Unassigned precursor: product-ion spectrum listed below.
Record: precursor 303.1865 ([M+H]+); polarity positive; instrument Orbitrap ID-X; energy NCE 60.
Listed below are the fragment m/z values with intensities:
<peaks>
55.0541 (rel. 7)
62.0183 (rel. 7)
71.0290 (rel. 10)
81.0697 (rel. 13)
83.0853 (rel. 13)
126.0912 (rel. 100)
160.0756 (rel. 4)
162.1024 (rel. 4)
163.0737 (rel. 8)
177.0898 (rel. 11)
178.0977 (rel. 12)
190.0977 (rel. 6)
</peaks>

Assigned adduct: [M+H]+. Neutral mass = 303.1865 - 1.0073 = 302.1792 Da.
Candidate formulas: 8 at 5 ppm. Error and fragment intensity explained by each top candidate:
C18H23FN2O -0.7 ppm, 24%
C20H27Cl -3.0 ppm, 17%
C21H22N2 +3.1 ppm, 17%
C11H20F2N8 +4.4 ppm, 22%
C15H24F2N2O2 -4.5 ppm, 32%
The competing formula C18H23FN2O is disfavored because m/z 178.0977, explained by C15H24F2N2O2 as C11H14O2+, is not a subformula ion of it.
The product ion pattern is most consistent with C15H24F2N2O2 (mass error -4.5 ppm, RDBE 4).
The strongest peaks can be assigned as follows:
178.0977 C11H14O2+, loss of C4H11F2N2
177.0898 C11H13O2+, loss of C4H12F2N2
126.0912 C7H12NO+, loss of C8H13F2NO
83.0853 C6H11+, loss of C9H14F2N2O2
81.0697 C6H9+, loss of C9H16F2N2O2
71.0290 C4H4F+, loss of C11H21FN2O2
55.0541 C4H7+, loss of C11H18F2N2O2
These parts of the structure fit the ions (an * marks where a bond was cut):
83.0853 *C1CCCC(*)C1
81.0697 *C1CCCC(*)C1
Best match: CC(C)NC(=O)C1CCCC(NC(=O)C2C(C)C2(F)F)C1 [C15H24F2N2O2]
